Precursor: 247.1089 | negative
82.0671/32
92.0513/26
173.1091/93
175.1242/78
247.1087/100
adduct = [M-H]-
candidate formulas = C13H16N2O3 (+0.3 ppm), C11H21O4P (-6.3 ppm), C12H21ClO3 (-7.0 ppm), C13H19ClF2 (+7.4 ppm), C11H13FN6 (-9.7 ppm); 10 CHNOPSFCl formulas within 10 ppm
formula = C13H16N2O3
smiles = Cc1cccc(C(=O)N2CCCCC2C(=O)O)n1
instrument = Bruker timsTOF Pro 2
collision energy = 20/40/60 eV combined
ccs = 162.5
